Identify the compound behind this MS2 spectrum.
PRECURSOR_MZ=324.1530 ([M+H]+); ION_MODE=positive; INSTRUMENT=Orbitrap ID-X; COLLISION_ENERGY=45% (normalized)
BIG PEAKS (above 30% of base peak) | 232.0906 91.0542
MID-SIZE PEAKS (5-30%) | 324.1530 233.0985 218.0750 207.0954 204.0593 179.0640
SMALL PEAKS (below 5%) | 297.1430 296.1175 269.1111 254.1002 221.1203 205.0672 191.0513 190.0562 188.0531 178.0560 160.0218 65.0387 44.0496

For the [M+H]+ case the neutral comes to 324.1530 - 1.0073 = 323.1457 Da.
Mass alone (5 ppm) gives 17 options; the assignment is C19H21N3S, error +0.3 ppm, RDBE 11.
Subformula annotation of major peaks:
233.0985 C12H15N3S+, loss of C7H7
232.0906 C12H14N3S+, loss of toluene (C7H8)
218.0750 C11H12N3S+, loss of C8H10
205.0672 C10H11N3S+, loss of C9H11
204.0593 C10H10N3S+, loss of C9H12
91.0542 C7H7+, loss of C12H15N3S; benzyl/tropylium
Annotated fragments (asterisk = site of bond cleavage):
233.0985 *N(CC)c1ncnc2sc3c(c12)CCCC3
232.0906 *N(CC)c1ncnc2sc3c(c12)CCCC3
205.0672 *N(*)c1ncnc2sc3c(c12)CCCC3
204.0593 *N(*)c1ncnc2sc3c(c12)CCCC3
Formula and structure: C19H21N3S; CCN(Cc1ccccc1)c1ncnc2sc3c(c12)CCCC3
